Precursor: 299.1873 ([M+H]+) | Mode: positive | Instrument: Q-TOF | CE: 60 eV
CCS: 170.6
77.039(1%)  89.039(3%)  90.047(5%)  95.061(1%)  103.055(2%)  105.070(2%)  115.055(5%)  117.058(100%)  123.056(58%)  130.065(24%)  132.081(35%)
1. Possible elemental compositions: C17H22N4O (+2.2 ppm), C13H27FO6 (+2.9 ppm), C16H27ClN2O (-3.9 ppm); 17 CHNOPSFCl formulas within 10 ppm
2. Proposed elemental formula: C17H22N4O
3. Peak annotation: 132.081 C9H10N+; 130.065 C9H8N+; 123.056 C6H7N2O+; 117.058 C8H7N+; 90.047 C7H6+
4. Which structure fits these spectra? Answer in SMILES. CCN(C(=O)c1nn(C)cc1C)C1CCCc2cccnc21
5. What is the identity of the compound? N-ethyl-1,4-dimethyl-N-(5,6,7,8-tetrahydroquinolin-8-yl)-1H-pyrazole-3-carboxamide
